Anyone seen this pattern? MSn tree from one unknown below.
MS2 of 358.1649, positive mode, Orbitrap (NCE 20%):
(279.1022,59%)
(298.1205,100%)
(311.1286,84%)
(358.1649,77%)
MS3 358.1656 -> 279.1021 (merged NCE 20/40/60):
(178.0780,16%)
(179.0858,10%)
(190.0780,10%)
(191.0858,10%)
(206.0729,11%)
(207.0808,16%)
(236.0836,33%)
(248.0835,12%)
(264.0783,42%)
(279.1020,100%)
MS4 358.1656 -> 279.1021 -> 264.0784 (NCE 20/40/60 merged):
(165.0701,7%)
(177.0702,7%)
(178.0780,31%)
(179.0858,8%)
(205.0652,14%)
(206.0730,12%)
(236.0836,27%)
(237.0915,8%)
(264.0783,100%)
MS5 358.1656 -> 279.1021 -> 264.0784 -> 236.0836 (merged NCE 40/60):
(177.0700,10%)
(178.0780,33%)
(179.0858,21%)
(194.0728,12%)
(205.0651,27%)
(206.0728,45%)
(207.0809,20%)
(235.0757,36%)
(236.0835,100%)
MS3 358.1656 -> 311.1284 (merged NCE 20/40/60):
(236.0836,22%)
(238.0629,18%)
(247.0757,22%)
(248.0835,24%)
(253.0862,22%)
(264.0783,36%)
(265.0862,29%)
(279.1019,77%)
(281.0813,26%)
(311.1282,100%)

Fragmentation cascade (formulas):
C20H24NO5+ -(C2H9NO2)-> C18H15O3+ -(CH3)-> C17H12O3+ -(CO)-> C16H12O2+
C20H24NO5+ -(CH5NO)-> C19H19O4+
Ion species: [M+H]+
State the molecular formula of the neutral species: C20H23NO5
Likely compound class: Alkaloids and derivatives / Aporphines
What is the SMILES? COc1cc2c(cc1O)CC1c3c(cc(OC)c(OC)c3-2)CC[N+]1(C)[O-]
What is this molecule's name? Rogersine beta-N-oxide
